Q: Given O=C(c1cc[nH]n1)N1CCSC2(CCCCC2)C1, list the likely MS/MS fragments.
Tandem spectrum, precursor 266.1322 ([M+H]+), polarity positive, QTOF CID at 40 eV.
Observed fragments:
strong (>30%): 95.0248 [C4H3N2O+]
medium (5-30%): 94.0410 [C4H4N3+] 95.0864 [C7H11+] 112.0515 [C4H6N3O+]
weak (<5%): 93.0708 [C7H9+] 138.0669 [C6H8N3O+] 154.0438 [C6H8N3S+] 155.0281 [C6H7N2OS+]
CCS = 158.9
